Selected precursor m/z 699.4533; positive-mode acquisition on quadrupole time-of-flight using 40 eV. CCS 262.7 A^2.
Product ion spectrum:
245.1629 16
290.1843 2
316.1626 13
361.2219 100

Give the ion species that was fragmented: [2M+Na]+
From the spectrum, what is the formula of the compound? C17H30N4O3
Structure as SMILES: CCNC(=O)NC(=O)C(C)N1CCN(C(=O)C2CCCCC2)CC1
Exam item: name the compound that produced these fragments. 1-[2-(4-cyclohexanecarbonylpiperazin-1-yl)propanoyl]-3-ethylurea
